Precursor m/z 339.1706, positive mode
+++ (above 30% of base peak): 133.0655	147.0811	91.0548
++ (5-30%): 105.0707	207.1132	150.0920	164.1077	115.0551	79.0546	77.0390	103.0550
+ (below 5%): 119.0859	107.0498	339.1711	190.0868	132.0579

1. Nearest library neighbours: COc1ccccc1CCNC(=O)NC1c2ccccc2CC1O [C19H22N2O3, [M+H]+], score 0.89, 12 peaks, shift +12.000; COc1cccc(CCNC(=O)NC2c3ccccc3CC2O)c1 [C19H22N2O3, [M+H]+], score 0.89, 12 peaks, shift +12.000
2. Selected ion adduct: [M+H]+
3. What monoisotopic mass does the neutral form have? 338.1630
4. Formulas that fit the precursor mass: C12H24ClFN6O2 (0.0 ppm), C20H22N2O3 (+0.8 ppm), C16H18N8O (+8.8 ppm); 45 CHNOPSFCl formulas within 10 ppm
5. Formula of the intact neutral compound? C20H22N2O3
6. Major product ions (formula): 147.0811 C10H11O+; 133.0655 C9H9O+; 91.0548 C7H7+
7. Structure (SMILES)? CC(NC(=O)NC1c2ccccc2CC1O)C1COc2ccccc21
8. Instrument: Bruker timsTOF Pro 2
9. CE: stepped 20/40/60 eV
10. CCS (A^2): 175.8
